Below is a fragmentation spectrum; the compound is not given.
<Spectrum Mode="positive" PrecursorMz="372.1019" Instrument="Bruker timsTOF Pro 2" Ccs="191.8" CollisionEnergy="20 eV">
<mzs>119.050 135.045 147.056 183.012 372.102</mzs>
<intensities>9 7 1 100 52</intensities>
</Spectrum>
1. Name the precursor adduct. [M+H]+
2. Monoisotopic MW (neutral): 371.0940
3. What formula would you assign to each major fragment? 183.012 C8H7O3S+; 119.050 C8H7O+
4. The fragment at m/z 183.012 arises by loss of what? C10H11N3O
5. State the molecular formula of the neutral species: C18H17N3O4S
6. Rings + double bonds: 12
7. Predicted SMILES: Cc1ccc(-c2nnc(NS(=O)(=O)c3ccc4c(c3)CCO4)o2)c(C)c1
